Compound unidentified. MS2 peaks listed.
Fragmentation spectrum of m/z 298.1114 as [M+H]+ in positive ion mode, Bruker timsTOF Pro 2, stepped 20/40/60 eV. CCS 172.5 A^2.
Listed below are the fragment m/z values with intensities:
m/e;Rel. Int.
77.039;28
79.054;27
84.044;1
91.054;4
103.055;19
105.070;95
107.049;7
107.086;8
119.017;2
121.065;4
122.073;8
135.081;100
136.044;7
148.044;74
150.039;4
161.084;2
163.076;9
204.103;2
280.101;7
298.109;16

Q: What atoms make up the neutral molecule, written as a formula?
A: C14H19NO4S
Q: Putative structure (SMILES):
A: Cc1ccc(OCC(=O)NC2CCS(=O)(=O)C2)c(C)c1
